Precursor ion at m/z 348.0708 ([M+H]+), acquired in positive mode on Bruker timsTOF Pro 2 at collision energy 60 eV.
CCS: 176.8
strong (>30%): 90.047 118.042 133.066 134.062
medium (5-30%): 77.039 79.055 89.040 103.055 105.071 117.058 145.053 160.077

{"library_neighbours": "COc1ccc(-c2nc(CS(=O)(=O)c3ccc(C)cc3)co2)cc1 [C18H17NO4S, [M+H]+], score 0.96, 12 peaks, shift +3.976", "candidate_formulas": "C16H13NO8 (-1.7 ppm), C12H9F4N5O3 (-1.8 ppm), C17H14FNO4S (+2.2 ppm), C14H19Cl2N3OS (+2.7 ppm), C8H19FN5O3PS2 (-4.5 ppm); 101 CHNOPSFCl formulas within 10 ppm", "formula": "C17H14FNO4S", "precursor_ion": "C17H15FNO4S+", "rdbe": "11", "groups": "sulfone; methoxy; benzene ring; aryl fluoride", "smiles": "COc1ccc(-c2nc(CS(=O)(=O)c3ccc(F)cc3)co2)cc1"}
